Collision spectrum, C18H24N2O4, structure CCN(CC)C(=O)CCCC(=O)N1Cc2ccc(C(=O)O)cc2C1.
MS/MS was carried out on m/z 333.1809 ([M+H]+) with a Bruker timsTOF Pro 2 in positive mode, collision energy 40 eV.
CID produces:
mz <- c(72.046, 100.077, 135.045, 142.123, 162.056, 164.071, 170.118, 172.040, 190.051, 232.098, 260.092)
intensity <- c(2, 5, 2, 62, 2, 5, 11, 2, 49, 100, 4)
annotation <- c("C3H6NO+", "C5H10NO+", "C8H7O2+", "C8H16NO+", "C9H8NO2+", "C9H10NO2+", "C9H16NO2+", "C10H6NO2+", "C10H8NO3+", "C13H14NO3+", "C14H14NO4+")
CCS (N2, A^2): 186.4
